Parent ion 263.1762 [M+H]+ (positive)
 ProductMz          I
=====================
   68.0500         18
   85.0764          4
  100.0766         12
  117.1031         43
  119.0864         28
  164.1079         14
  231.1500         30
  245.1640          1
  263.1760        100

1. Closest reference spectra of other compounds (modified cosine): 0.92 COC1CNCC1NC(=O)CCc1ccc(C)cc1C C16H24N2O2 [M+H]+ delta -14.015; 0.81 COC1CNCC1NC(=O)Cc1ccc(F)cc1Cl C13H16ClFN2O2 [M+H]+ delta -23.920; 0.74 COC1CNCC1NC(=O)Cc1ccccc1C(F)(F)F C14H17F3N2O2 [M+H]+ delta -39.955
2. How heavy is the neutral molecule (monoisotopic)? 262.1681
3. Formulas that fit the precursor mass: C8H22N8S (+0.4 ppm), C15H22N2O2 (+3.0 ppm), C13H27O3P (-3.3 ppm); 8 CHNOPSFCl formulas within 10 ppm
4. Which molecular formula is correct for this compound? C15H22N2O2
5. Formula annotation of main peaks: 231.1500 C14H19N2O+; 119.0864 C9H11+; 117.1031 C5H13N2O+
6. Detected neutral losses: CH4O (methanol) to 231.1500
7. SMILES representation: C(=O)(Cc1cc(C)ccc1C)NC1CNCC1OC
8. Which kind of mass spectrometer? Bruker timsTOF Pro 2
9. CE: 20 eV
10. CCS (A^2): 165.4
